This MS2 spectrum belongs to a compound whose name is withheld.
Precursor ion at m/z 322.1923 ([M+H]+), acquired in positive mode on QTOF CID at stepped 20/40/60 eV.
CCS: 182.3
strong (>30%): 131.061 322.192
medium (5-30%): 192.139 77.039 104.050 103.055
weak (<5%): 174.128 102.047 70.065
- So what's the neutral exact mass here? 321.1841
- Which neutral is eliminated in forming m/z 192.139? C8H6N2
- Suggest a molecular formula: C20H23N3O
- Tentative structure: N1(Cc2ccc3cn[nH]c3c2)CCC(c2ccccc2)C(CO)C1
